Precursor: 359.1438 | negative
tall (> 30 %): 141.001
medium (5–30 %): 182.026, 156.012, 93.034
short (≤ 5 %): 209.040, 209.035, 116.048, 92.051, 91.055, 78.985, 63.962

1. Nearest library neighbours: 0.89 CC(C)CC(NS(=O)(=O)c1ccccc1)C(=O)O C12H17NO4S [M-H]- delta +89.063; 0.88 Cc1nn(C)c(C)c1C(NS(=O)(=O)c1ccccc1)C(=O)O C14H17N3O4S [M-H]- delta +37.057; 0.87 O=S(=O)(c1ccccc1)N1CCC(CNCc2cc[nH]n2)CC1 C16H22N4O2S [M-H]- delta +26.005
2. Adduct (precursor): [M-H]-
3. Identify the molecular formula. C19H24N2O3S
4. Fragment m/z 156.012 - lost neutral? C13H17NO
5. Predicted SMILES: O=S(=O)(NC(Cc1ccccc1)CN1CCOCC1)c1ccccc1
6. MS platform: Bruker timsTOF Pro 2
7. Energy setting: 60 eV
8. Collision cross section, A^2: 186.1
